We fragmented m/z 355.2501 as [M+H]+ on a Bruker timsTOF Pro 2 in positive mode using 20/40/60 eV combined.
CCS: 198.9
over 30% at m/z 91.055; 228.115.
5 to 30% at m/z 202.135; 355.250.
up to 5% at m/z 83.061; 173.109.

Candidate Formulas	C21H30N4O (+2.4 ppm), C13H34N6O3S (+4.3 ppm), C20H34O5 (+6.2 ppm), C18H36F2O2S (+6.8 ppm); 21 CHNOPSFCl formulas within 10 ppm
Formula	C21H30N4O
Precursor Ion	C21H31N4O+
Fragments	228.115 C13H14N3O+; 202.135 C12H16N3+; 91.055 C7H7+
Rdbe	9
Groups	urea, benzene ring, imidazole
Smiles	CCC1CCC(NC(=O)NCCc2nccn2Cc2ccccc2)CC1
